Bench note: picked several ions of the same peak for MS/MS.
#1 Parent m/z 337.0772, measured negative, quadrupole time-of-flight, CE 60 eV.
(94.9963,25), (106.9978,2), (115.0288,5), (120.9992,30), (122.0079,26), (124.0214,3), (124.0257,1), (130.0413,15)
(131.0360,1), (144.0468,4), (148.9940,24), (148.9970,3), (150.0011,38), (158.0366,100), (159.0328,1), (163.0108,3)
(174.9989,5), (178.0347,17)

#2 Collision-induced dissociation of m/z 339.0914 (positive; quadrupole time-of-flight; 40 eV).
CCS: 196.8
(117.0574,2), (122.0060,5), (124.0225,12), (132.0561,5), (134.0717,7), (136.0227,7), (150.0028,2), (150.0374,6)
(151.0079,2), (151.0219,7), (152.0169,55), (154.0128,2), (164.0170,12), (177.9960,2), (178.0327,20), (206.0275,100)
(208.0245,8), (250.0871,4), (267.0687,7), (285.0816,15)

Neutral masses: 338.0845 from 337.0772 as [M-H]-; 338.0841 from 339.0914 as [M+H]+.
formula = C17H14N4O2S
fragments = from the [M-H]- precursor, 178.0347 C9H8NOS-, 158.0366 C8H4N3O-, 130.0413 C7H4N3-, 122.0079 C6H4NS-, 120.9992 C6H3NS-
smiles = c1n[nH]c2ccc(NC(=O)c3ccc4c(c3)NC(=O)CCS4)cc12
